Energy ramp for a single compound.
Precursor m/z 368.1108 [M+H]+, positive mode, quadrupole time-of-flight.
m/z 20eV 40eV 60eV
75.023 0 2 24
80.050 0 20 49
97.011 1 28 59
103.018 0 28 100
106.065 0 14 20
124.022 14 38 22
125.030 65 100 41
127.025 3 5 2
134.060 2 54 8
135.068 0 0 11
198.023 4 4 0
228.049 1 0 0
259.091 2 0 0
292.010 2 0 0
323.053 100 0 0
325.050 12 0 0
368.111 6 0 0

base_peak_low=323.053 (C14H15N2O3S2+); base_peak_high=103.018 (C7H3O+)
Question: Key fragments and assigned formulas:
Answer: 323.053 C14H15N2O3S2+, 135.068 C8H9NO+, 134.060 C8H8NO+, 125.030 C6H7NS+, 124.022 C6H6NS+, 106.065 C7H8N+, 103.018 C7H3O+, 97.011 C5H5S+
Question: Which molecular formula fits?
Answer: C16H21N3O3S2
Question: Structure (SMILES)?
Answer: CNC(=O)c1ccc(S(=O)(=O)NCC(c2cccs2)N(C)C)cc1
